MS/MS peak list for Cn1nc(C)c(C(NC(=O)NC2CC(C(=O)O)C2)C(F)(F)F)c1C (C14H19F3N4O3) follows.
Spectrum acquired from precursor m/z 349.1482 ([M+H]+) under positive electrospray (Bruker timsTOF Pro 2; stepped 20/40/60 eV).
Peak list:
109.076:113;110.084:82;111.092:186;136.088:35;141.083:167;191.080:1000;214.079:32;234.085:474;
349.149:651
CCS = 182.0
